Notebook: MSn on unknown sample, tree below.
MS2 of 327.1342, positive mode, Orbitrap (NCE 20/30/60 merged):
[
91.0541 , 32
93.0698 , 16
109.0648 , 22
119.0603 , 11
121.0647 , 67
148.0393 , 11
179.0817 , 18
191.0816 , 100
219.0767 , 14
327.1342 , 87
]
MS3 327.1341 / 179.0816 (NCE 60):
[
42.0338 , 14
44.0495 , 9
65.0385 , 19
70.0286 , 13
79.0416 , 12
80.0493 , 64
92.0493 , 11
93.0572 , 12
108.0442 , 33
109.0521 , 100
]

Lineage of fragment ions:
C18H19N2O4+, minus C9H8O2 gives C9H11N2O2+
1. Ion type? [M+H]+
2. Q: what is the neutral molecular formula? C18H18N2O4
3. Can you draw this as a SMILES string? Cc1cccc(OCC(=O)Nc2ccc3c(c2)C(=O)NCCO3)c1
